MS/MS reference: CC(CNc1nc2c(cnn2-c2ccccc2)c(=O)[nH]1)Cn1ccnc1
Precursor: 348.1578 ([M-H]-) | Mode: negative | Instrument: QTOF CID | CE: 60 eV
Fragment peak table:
67.029, int 538 <C3H3N2->
95.061, int 665 <C5H7N2->
117.046, int 354
141.047, int 1000
163.099, int 210
184.052, int 174
226.071, int 327 <C11H8N5O->
238.071, int 108 <C12H8N5O->
CCS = 195.8
